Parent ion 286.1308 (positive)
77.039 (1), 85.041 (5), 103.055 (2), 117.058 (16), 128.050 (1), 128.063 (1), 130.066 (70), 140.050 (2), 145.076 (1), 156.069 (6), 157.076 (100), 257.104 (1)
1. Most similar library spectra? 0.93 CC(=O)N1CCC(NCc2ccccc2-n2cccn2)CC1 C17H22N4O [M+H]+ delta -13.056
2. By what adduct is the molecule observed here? [M+H]+
3. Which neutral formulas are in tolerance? C11H24FNO2S2 (+1.0 ppm), C14H15N5O2 (+3.3 ppm), C11H21F2NO3S (+8.8 ppm); 22 CHNOPSFCl formulas within 10 ppm
4. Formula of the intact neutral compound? C14H15N5O2
5. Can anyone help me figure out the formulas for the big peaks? 157.076 C10H9N2+; 130.066 C9H8N+; 117.058 C8H7N+
6. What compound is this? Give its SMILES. O=C1NCC(C(=O)NCc2ccccc2-n2cccn2)N1
7. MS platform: Bruker timsTOF Pro 2
8. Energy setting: 40 eV
9. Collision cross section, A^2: 164.9
